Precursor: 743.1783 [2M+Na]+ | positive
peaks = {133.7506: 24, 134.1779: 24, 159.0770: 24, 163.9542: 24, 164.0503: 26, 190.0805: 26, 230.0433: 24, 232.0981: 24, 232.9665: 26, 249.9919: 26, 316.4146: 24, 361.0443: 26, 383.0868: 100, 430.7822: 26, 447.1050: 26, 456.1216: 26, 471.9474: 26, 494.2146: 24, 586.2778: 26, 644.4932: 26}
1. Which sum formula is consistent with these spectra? C18H17FN2O3S
2. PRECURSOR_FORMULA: C36H34F2N4NaO6S2+
3. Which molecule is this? 1-{5,6-dimethyl-4-oxo-3H,4H-thieno[2,3-d]pyrimidin-2-yl}ethyl 2-(4-fluorophenyl)acetate
4. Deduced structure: c1cc(CC(=O)OC(C)c2nc3sc(C)c(C)c3c(=O)[nH]2)ccc1F
5. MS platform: Bruker timsTOF Pro 2
6. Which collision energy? 40 eV
7. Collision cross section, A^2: 290.2
